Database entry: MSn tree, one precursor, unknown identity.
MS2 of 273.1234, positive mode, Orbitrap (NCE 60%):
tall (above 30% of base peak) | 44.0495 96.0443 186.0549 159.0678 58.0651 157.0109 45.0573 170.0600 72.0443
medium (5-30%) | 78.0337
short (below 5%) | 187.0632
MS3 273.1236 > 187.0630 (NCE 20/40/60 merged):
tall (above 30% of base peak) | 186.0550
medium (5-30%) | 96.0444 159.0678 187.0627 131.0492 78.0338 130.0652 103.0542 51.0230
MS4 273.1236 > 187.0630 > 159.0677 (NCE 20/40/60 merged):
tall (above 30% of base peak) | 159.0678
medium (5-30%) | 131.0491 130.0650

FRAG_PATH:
C15H17N2O3+ -(C4H8NO)-> C11H9NO2+ -(CO)-> C10H9NO+
What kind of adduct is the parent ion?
[M+H]+
Top-ranked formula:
C15H16N2O3
Assigned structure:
CN(C)C(=O)COc1ccc(Oc2ccccn2)cc1
